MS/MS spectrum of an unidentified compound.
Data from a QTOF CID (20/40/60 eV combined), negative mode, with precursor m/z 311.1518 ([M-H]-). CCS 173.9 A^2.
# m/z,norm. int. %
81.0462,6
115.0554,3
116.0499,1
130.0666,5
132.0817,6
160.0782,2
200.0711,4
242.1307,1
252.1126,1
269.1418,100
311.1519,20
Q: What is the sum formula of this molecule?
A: C17H20N4O2
Q: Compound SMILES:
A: CC(=O)N1Cc2ccccc2CC1C(=O)NCc1ccnn1C
